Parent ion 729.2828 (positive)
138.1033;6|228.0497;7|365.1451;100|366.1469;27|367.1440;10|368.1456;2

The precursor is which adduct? [2M+H]+
Neutral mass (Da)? 364.1369
Best-fit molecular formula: C17H21FN4O2S
Unsaturation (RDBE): 9
Structure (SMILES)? O=S(=O)(c1ccccc1F)N1CCCC1c1nnc2n1CCCCC2
Instrument: Bruker timsTOF Pro 2
Energy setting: stepped 20/40/60 eV
CCS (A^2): 260.2
